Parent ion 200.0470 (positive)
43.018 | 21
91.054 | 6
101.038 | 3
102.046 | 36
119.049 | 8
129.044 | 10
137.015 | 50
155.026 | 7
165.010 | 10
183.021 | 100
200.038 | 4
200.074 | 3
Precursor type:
[M+H]+
Candidate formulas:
C8H10NO3P (-0.5 ppm), C9H10ClNO2 (-1.4 ppm), C7H6FN3O3 (+2.0 ppm), C5H8F3N3S (+3.1 ppm); 5 CHNOPSFCl formulas within 5 ppm
State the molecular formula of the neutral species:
C9H10ClNO2
Assign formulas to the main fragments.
183.021 C9H8ClO2+; 165.010 C9H6ClO+; 137.015 C8H6Cl+; 102.046 C8H6+; 43.018 C2H3O+
Propose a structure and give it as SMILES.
CC(N)(C(=O)O)c1ccc(Cl)cc1
Which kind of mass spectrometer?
Orbitrap ID-X
Which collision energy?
stepped or merged NCE 15/20/60
